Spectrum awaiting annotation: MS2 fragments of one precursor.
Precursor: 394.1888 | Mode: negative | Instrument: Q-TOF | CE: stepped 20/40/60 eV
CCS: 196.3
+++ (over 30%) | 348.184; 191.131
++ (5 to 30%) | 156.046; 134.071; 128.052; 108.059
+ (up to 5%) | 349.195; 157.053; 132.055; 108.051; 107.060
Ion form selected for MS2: [M+HCOO]-. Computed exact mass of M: 349.1903. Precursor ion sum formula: C21H24N5O3-. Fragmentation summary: 348.184 C20H22N5O-; 191.131 C10H15N4-; 108.059 C5H6N3-. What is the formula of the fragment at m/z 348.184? C20H22N5O-. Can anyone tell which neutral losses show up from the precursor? CH2O2 (formic acid from the adduct) to 348.184. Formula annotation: C20H23N5O. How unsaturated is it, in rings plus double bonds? 12. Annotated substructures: amide, aniline nitrogen, benzene ring, indole, piperidine. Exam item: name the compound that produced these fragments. 2-(1H-indol-3-yl)-1-{4-[(6-methylpyridazin-3-yl)amino]piperidin-1-yl}ethan-1-one. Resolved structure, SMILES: Cc1ccc(NC2CCN(C(=O)Cc3c[nH]c4ccccc34)CC2)nn1.
